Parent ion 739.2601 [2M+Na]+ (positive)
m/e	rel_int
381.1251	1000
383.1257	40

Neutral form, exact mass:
358.1351
Elemental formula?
C19H22N2O3S
Instrument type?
Bruker timsTOF Pro 2
CE:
40 eV
Collision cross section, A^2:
264.9
